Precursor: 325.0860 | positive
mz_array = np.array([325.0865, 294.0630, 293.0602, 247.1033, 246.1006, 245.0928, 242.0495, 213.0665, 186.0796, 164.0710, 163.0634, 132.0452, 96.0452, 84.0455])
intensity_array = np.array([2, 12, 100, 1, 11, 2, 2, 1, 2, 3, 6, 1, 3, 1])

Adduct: [M+H]+
Formula: C14H16N2O5S
Fragments: 293.0602 C13H13N2O4S+; 246.1006 C13H14N2O3+; 163.0634 C9H9NO2+; 96.0452 C5H6NO+
Rdbe: 8
Smiles: COC(=O)c1ccc(N(Cc2cc(C)no2)S(C)(=O)=O)cc1
Name: methyl 4-{N-[(3-methyl-1,2-oxazol-5-yl)methyl]methanesulfonamido}benzoate
Instrument: Bruker timsTOF Pro 2
Collision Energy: 20 eV
Ccs: 179.9
